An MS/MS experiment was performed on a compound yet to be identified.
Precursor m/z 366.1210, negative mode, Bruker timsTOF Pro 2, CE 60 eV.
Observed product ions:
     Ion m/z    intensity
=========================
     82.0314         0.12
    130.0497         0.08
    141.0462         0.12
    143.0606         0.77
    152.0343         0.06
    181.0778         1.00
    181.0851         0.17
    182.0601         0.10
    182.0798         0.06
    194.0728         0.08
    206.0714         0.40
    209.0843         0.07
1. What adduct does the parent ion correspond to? [M-H]-
2. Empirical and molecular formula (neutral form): C18H17N5O4
3. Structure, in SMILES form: Cc1c(C(=O)N2CCOC(C(=O)O)C2)nnn1-c1cccc2cccnc12
